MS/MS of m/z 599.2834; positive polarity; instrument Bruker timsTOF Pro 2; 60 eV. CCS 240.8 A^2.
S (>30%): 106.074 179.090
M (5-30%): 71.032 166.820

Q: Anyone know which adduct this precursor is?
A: [2M+Na]+
Q: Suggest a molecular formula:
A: C16H20N2O3
Q: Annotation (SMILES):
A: COc1ccc2[nH]c(C(=O)NCC3CCCC3O)cc2c1
